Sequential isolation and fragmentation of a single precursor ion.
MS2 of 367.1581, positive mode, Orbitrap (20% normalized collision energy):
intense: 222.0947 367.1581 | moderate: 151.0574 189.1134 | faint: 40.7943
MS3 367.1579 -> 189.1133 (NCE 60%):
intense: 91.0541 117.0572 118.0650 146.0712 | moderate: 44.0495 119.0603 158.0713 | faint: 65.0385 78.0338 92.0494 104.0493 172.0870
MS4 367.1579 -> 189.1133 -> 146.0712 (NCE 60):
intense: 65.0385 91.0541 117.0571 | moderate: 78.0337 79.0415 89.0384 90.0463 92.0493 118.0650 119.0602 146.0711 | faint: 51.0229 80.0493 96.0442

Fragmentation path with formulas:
C20H23N4OS+ -(C10H10OS)-> C10H13N4+ -(C2H5N)-> C8H8N3+
adduct	[M+H]+
formula	C20H22N4OS
smiles	C(Cn1cc(-c2cccnc2)cn1)NC(=O)C1(c2cccs2)CCCC1
